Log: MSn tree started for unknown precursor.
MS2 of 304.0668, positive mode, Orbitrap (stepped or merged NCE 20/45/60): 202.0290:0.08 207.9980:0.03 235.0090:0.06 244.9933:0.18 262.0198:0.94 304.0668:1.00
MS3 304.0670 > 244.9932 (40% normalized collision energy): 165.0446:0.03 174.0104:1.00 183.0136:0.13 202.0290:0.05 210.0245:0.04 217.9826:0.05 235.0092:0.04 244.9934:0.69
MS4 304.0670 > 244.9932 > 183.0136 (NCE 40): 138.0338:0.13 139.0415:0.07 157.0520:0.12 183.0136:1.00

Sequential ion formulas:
C15H15ClN3S+ -(C3H9N)-> C12H6ClN2S+
Q: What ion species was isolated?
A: [M+H]+
Q: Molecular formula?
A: C15H14ClN3S
Q: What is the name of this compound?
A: N-[6-(4-chlorophenyl)thieno[3,2-d]pyrimidin-4-yl]-N-isopropylamine
Q: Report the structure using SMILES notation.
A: CC(C)Nc1ncnc2cc(-c3ccc(Cl)cc3)sc12
